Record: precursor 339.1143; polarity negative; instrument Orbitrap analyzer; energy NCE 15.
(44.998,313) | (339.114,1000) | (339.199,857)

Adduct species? [M+Cl]-
Which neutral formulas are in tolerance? C10H22F2N2O6 (+1.0 ppm), C14H25FN2S2 (+1.9 ppm), C13H24N2O4S (-2.6 ppm), C11H18F2N6O2 (-3.4 ppm), C21H20O2 (-4.7 ppm); 15 CHNOPSFCl formulas within 5 ppm
Best-fit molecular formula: C13H24N2O4S
Best-matching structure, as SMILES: C1C(C)OCCC1C(=O)NC1CCCN(S(C)(=O)=O)C1
Give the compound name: N-(1-methanesulfonylpiperidin-3-yl)-2-methyloxane-4-carboxamide
